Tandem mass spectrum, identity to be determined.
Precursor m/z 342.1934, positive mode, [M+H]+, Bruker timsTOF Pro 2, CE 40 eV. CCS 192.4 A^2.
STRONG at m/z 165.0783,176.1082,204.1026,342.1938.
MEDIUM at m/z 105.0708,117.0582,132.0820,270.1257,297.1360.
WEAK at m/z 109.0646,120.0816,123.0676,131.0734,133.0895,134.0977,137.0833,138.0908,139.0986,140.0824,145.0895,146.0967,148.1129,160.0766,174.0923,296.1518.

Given [M+H]+, one obtains M = 342.1934 - 1.0073 = 341.1861 Da.
Taking C18H23N5O2 from the 32 candidates at 10 ppm (+2.8 ppm error, RDBE 10).
Annotated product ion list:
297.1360 C16H17N4O2+, loss of dimethylamine or ethylamine (C2H7N)
204.1026 C12H14NO2+, loss of C6H10N4
176.1082 C11H14NO+, loss of C7H10N4O
165.0783 C7H9N4O+, loss of C11H15NO
132.0820 C9H10N+, loss of C9H14N4O2
Fragment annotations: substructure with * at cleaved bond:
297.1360 *c1ncncc1NC(=O)c1ccc(C)c(N2CCOCC2)c1
204.1026 *C(=O)c1ccc(C)c(N2CCOCC2)c1
176.1082 *c1ccc(C)c(N2CCOCC2)c1
165.0783 *C(=O)Nc1cncnc1N(C)C
The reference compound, Cc1ccc(C(=O)Nc2cncnc2N(C)C)cc1N1CCOCC1, has the formula C18H23N5O2.
